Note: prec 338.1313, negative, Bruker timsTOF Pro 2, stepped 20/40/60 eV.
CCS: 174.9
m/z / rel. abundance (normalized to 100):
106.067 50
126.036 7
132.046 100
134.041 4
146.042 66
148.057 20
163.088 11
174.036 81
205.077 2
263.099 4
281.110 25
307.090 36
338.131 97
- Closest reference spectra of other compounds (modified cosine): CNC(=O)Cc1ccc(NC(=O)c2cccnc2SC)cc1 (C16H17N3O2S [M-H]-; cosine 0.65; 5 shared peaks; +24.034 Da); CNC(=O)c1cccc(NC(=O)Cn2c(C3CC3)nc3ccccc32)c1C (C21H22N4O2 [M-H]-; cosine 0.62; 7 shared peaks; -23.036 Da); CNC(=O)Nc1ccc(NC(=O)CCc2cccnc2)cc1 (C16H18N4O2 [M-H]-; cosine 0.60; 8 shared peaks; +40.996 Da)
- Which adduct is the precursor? [M-H]-
- Suggest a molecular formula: C19H18FN3O2
- Main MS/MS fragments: 307.090 C18H12FN2O2-, 281.110 C17H14FN2O-, 174.036 C10H5FNO-, 146.042 C9H5FN-, 132.046 C8H6NO-
- Structure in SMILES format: CNC(=O)Cc1ccccc1NC(=O)Cc1c[nH]c2cc(F)ccc12
